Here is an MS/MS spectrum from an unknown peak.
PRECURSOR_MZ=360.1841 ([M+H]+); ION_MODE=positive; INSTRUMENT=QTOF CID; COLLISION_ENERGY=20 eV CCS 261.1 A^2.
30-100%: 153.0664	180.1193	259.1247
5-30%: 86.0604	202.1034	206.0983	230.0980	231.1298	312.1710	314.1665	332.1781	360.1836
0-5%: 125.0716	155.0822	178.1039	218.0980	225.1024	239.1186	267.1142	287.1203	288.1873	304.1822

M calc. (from [M+H]+): 360.1841 - 1.0073 = 359.1768 Da
Mass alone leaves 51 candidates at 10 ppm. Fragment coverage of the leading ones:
C15H23F2N5O3 -0.2 ppm, 73%
C16H27FN3O3P -1.6 ppm, 69%
C10H24ClF2N9O +2.2 ppm, 92%
C18H22FN5O2 +3.0 ppm, 100%
C13H23ClFN9 +5.4 ppm, 80%
In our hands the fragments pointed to C18H22FN5O2: +3.0 ppm, RDBE 10.
With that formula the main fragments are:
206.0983 C12H13FNO+, loss of C6H10N4O
180.1193 C11H15FN+, loss of C7H8N4O2
86.0604 C4H8NO+, loss of C14H15FN4O
Portions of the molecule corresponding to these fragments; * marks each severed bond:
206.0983 *C(=O)N1CCCC1Cc1ccc(F)cc1
180.1193 *N1CCCC1Cc1ccc(F)cc1
86.0604 *CC(=O)N(C)C
Pretty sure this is 2-(4-{2-[(4-fluorophenyl)methyl]pyrrolidine-1-carbonyl}-1H-1,2,3-triazol-1-yl)-N,N-dimethylacetamide, C18H22FN5O2, SMILES n1nn(CC(=O)N(C)C)cc1C(=O)N1CCCC1Cc1ccc(F)cc1.
